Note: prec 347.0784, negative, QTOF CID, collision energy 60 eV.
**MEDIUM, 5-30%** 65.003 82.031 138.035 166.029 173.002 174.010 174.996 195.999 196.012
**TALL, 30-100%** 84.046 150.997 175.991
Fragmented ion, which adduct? [M-H]-. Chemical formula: C15H16ClF3N2O2. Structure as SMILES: O=C(CCN1CCCC1=O)NC(c1ccc(Cl)cc1)C(F)(F)F. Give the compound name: N-[1-(4-chlorophenyl)-2,2,2-trifluoroethyl]-3-(2-oxopyrrolidin-1-yl)propanamide.
